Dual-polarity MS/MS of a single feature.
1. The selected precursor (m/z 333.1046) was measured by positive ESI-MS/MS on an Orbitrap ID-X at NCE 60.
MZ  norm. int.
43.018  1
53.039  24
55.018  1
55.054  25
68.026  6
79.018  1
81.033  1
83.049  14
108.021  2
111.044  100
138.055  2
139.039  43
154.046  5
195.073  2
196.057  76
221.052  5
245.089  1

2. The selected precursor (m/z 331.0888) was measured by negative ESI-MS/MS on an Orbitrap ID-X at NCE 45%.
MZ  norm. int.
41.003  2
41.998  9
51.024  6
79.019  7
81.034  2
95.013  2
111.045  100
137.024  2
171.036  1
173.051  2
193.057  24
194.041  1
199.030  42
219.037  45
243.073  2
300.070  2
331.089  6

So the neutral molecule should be 332.0973 from 333.1046 as [M+H]+; 332.0961 from 331.0888 as [M-H]-.
Question: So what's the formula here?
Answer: C17H14F2N2O3
Question: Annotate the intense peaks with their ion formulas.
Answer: from the [M-H]- precursor, 219.037 C14H4FN2-; 193.057 C10H7F2N2-; 111.045 C6H7O2-; 79.019 C5H3O-; 41.998 CNO-
Question: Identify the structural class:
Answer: Quinolines and derivatives / Haloquinolines
Question: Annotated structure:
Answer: COCc1ccc(C(=O)Nc2cc(C)nc3c(F)cc(F)cc23)o1
